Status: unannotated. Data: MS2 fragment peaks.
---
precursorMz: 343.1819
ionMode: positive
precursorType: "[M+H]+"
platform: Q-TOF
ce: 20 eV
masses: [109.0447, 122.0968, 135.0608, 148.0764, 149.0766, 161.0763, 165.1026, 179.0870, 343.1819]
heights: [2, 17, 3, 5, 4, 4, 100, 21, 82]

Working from [M+H]+: M = 343.1819 - 1.0073 = 342.1746 Da.
43 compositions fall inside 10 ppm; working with C20H23FN2O2 (+0.8 ppm; RDBE 10).
Going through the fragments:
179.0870 C11H12FO+, loss of C9H12N2O
165.1026 C9H13N2O+, loss of C11H11FO
161.0763 C11H10F+, loss of C9H14N2O2
149.0766 C10H10F+, loss of C10H14N2O2
122.0968 C8H12N+, loss of C12H12FNO2
It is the C20H23FN2O2 compound drawn as CN(C)c1cccc(C(=O)NC2(c3cccc(F)c3)CCOCC2)c1.
